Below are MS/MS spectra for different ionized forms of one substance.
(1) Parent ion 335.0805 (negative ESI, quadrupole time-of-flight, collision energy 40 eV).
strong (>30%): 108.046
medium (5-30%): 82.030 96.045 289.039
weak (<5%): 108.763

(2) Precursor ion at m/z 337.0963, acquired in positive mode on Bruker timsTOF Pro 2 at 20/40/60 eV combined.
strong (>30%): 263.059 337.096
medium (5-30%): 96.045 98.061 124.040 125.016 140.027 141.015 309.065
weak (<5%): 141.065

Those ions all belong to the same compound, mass 336.0878 from 335.0805 as [M-H]-, 336.0890 from 337.0963 as [M+H]+.
FORMULA: C16H17ClN2O4
FRAGMENTS: from the [M-H]- precursor, 289.039 C14H10ClN2O3-, 108.046 C6H6NO-, 96.045 C5H6NO-, 82.030 C4H4NO-
SMILES: CCOC(=O)C(NC(=O)c1oc(C)nc1C)c1ccc(Cl)cc1
NAME: ethyl 2-(4-chlorophenyl)-2-[(2,4-dimethyl-1,3-oxazol-5-yl)formamido]acetate
